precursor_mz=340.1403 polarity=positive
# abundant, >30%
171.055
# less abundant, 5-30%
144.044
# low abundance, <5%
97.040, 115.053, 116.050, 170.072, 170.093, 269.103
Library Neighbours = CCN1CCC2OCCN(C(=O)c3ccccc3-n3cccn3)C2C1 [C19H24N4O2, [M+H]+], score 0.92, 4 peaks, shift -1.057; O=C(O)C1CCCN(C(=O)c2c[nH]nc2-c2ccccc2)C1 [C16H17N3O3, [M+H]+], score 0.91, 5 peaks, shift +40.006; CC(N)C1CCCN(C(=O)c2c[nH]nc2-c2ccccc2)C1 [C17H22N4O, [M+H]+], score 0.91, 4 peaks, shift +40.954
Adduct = [M+H]+
Formula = C17H17N5O3
Smiles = Cc1nnc(COC2CN(C(=O)c3c[nH]nc3-c3ccccc3)C2)o1
Instrument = Bruker timsTOF Pro 2
Collision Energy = 40 eV
Ccs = 175.2
